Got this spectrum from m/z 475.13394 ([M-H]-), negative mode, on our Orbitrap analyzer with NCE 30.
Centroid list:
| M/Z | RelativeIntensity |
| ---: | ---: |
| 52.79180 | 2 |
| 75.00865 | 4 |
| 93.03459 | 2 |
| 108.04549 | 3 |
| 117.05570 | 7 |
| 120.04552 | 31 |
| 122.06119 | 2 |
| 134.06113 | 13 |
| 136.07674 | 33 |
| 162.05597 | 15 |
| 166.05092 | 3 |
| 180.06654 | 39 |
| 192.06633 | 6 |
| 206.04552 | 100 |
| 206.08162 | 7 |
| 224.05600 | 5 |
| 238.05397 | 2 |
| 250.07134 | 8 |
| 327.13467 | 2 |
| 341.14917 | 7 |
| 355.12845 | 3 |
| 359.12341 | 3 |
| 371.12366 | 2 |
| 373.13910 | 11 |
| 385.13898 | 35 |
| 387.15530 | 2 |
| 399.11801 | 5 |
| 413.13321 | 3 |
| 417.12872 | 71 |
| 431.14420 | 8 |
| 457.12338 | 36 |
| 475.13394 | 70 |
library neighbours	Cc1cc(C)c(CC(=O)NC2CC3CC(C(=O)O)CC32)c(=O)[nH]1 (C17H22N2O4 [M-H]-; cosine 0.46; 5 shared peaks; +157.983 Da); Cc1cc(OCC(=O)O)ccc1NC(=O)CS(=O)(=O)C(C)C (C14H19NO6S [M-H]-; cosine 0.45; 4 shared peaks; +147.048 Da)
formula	C22H24N2O10
rdbe	12
class	Organic acids and derivatives > Carboxylic acids and derivatives > Tetracarboxylic acids and derivatives
smiles	c1ccc(N(CC(=O)O)CC(=O)O)c(OCCOc2ccccc2N(CC(=O)O)CC(=O)O)c1
name	BAPTA
